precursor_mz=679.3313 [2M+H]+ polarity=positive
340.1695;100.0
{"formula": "C16H25N3O3S", "instrument": "Bruker timsTOF Pro 2", "collision_energy": "20 eV", "ccs": "249.2"}
